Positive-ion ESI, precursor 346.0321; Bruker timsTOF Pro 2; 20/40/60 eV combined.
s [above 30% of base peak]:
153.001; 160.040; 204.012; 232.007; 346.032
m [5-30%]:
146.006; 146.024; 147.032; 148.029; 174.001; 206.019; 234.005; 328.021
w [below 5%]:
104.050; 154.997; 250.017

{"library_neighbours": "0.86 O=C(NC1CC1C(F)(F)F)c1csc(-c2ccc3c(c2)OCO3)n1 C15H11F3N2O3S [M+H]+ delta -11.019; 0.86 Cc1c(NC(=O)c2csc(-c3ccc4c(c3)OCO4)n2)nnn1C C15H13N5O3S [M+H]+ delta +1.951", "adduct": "[M+H]+", "formula": "C15H11N3O3S2", "fragments": "328.021 C15H10N3O2S2+; 232.007 C11H6NO3S+; 204.012 C10H6NO2S+; 174.001 C9H4NOS+; 146.006 C8H4NS+", "neutral_losses": "H2O (water) to 328.021", "groups": "amide, benzene ring, thiazole", "smiles": "c1cc2c(cc1-c1nc(C(=O)Nc3ncc(C)s3)cs1)OCO2", "name": "2-(1,3-dioxaindan-5-yl)-N-(5-methyl-1,3-thiazol-2-yl)-1,3-thiazole-4-carboxamide"}
